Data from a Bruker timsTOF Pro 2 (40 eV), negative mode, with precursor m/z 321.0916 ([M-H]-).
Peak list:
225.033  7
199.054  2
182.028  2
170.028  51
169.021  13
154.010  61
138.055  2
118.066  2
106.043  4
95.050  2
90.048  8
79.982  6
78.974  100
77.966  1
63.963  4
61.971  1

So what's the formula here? C15H18N2O4S
Translate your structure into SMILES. Cc1cc(C(=O)NCCc2ccc(S(N)(=O)=O)cc2)c(C)o1
